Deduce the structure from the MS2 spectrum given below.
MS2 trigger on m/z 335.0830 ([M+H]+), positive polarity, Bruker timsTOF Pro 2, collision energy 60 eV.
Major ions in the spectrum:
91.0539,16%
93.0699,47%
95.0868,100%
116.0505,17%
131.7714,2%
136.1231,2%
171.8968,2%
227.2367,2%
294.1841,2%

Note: [M+H]+ assumed; M = 335.0830 - 1.0073 = 334.0757 Da.
formula_candidates=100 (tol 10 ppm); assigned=C13H19ClN2O4S; error=+1.0 ppm; rdbe=5
MS2 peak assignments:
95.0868 C7H11+, loss of C6H9ClN2O4S
93.0699 C7H9+, loss of C6H11ClN2O4S
Conclusion: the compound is Cc1noc(Cl)c1CC(=O)NC1CCS(=O)(=O)C(C)(C)C1, formula C13H19ClN2O4S.
